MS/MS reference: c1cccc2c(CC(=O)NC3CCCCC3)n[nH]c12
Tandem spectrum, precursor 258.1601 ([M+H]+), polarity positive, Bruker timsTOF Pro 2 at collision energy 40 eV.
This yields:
|质荷比|相对强度|
|---:|---:|
|131.061|100|
|159.056|17|
|104.049|6|
|77.038|4|
|83.085|2|
